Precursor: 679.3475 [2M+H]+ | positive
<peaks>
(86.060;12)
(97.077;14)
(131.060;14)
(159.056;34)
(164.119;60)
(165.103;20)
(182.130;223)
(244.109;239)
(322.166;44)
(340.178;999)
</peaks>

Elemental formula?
C18H21N5O2
Give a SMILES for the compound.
n1cc2ccc(CC(=O)NC3CCOC3c3cnn(C)c3C)cc2[nH]1
MS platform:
Bruker timsTOF Pro 2
Collision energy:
stepped 20/40/60 eV
Collision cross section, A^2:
242.1
